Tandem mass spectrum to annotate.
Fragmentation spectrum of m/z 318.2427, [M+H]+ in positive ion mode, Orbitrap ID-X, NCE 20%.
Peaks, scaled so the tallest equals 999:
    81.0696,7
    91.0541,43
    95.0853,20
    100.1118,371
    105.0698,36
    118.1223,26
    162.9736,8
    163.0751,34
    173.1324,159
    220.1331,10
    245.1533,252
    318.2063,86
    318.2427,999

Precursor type [M+H]+; M(neutral) = 318.2427 - 1.0073 = 317.2354 Da.
Candidates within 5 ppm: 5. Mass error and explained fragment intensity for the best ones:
C20H31NO2 -0.2 ppm, 99%
C13H31N7S -2.3 ppm, 68%
C17H32FNO3 -3.8 ppm, 44%
C13H28FN7O +4.7 ppm, 44%
m/z 118.1223: C6H16NO+ (C20H31NO2); unassigned (C13H31N7S).
Formula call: C20H31NO2 | -0.2 ppm | RDBE 6
Product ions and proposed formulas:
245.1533 C16H21O2+, loss of diethylamine (C4H11N)
173.1324 C13H17+, loss of C7H15NO2
163.0751 C10H11O2+, loss of C10H21N
105.0698 C8H9+, loss of C12H23NO2
100.1118 C6H14N+, loss of C14H18O2
91.0541 C7H7+, loss of C13H25NO2; benzyl/tropylium
Annotated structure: drofenine (C20H31NO2), CCN(CC)CCOC(=O)C(c1ccccc1)C1CCCCC1
Which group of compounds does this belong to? Benzene and substituted derivatives
